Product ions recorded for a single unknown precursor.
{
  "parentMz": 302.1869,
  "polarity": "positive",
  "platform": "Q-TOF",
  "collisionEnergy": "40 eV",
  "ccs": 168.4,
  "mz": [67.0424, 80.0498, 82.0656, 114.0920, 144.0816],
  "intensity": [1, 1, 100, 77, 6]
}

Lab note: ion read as [M+H]+, so M = 302.1869 - 1.0073 = 301.1796 Da.
14 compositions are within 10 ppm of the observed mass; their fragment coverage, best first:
C14H24FN3O3 -1.8 ppm, 100%
C17H23N3O2 +2.0 ppm, 100%
C10H20FN9O +7.1 ppm, 100%
C15H28NO3P -3.5 ppm, 97%
Equal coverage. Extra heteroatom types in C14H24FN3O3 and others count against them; C17H23N3O2 stands (+2.0 ppm, RDBE 8).
So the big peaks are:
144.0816 C10H10N+, loss of C7H14N2O2
114.0920 C6H12NO+, loss of C11H12N2O
82.0656 C5H8N+, loss of C12H16N2O2
Identified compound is (2S,4S)-N-[2-(1H-indol-3-yl)ethyl]-4-methoxy-1-methylpyrrolidine-2-carboxamide; C17H23N3O2; COC1CC(C(=O)NCCc2c[nH]c3ccccc23)N(C)C1
